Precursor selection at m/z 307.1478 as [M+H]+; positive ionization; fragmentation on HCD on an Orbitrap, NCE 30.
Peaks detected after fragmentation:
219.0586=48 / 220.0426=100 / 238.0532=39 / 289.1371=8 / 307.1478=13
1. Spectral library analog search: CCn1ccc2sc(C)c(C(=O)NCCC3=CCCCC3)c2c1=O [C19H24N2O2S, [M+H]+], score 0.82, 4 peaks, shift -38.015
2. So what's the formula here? C16H22N2O2S
3. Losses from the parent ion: H2O (water) to 289.1371
4. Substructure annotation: amide; pyridine; thiophene
5. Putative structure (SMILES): CCn1ccc2sc(C)c(C(=O)NCCC(C)C)c2c1=O
